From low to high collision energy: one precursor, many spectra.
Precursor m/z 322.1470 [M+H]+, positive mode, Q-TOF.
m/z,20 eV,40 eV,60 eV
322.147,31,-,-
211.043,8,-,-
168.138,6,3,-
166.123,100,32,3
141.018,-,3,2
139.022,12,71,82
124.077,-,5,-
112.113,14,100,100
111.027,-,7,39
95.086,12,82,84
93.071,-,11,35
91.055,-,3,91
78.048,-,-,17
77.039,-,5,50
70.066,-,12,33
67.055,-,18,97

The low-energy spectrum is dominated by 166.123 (C10H16NO+), the high-energy spectrum by 112.113 (C7H14N+).
Fragments: 166.123 C10H16NO+; 139.022 C7H7OS+; 112.113 C7H14N+; 111.027 C6H7S+; 95.086 C7H11+; 93.071 C7H9+; 91.055 C7H7+; 77.039 C6H5+
Formula: C17H23NO3S
Smiles: Cc1ccc(S(=O)(=O)CCC(=O)NC(C2CC2)C2CC2)cc1
